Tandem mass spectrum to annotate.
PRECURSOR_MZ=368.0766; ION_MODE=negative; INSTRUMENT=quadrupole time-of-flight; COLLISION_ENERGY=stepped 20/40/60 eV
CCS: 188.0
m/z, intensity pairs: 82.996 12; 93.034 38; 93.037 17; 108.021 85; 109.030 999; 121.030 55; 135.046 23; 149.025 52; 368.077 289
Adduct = [M-H]-
Formula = C20H16FNO3S
Smiles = O=C(NC(c1ccc(F)cc1)c1cccs1)C1COc2ccccc2O1
